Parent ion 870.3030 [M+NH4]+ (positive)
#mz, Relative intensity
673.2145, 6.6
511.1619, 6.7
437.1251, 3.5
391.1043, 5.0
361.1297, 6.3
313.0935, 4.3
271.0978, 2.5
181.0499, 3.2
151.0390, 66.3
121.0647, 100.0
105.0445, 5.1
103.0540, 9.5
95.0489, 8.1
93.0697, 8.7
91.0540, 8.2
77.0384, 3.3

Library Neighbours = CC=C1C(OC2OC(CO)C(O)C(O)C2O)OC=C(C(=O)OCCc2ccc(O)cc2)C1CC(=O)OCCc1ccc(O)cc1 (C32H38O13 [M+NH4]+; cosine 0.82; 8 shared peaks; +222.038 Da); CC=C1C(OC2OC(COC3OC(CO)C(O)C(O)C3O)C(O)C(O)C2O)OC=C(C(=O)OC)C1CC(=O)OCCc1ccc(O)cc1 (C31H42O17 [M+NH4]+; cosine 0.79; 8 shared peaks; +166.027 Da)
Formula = C39H48O21
Diagnostic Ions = 91.0540 = benzyl/tropylium; 77.0384 = phenyl
Class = Tannins / Hydrolyzable tannins
Smiles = COC(=O)C1=COC(OC2OC(CO)C(O)C(O)C2O)C(=CCOC(=O)c2ccc(OC3OC(CO)C(O)C(O)C3O)c(OC)c2)C1CC(=O)OCCc1ccc(O)cc1
Instrument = Orbitrap ID-X
Collision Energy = merged NCE 15/20/60
